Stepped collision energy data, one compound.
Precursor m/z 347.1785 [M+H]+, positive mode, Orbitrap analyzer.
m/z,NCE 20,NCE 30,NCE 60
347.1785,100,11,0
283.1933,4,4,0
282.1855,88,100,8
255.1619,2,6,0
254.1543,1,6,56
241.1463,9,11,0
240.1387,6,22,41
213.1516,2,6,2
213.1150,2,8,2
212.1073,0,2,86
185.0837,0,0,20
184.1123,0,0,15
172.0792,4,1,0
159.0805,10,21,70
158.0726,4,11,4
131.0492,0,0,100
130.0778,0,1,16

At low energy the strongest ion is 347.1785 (C19H27N2O2S+), but at high energy 131.0492 (C9H7O+) outgrows it.
Question: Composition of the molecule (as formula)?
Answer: C19H26N2O2S
Question: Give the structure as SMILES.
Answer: N=S1(=O)CCCC2(CCCN2C(=O)c2cccc(C3CCC3)c2)C1
